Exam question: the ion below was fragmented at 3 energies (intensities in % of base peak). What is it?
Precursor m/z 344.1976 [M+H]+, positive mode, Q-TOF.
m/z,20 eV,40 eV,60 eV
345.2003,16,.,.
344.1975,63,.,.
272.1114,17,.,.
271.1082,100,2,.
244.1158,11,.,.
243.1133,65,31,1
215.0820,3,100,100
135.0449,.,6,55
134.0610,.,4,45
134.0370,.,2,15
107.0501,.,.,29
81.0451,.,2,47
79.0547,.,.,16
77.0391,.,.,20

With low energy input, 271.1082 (C15H15N2O3+) is the prominent product ion; with high energy input, 215.0820 (C12H11N2O2+) is.
FORMULA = C19H25N3O3
NAME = 2-[(5-cyclobutyl-1,3,4-oxadiazol-2-yl)methoxy]-5-methyl-N-(2-methylpropyl)benzamide
SMILES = Cc1ccc(OCc2nnc(C3CCC3)o2)c(C(=O)NCC(C)C)c1
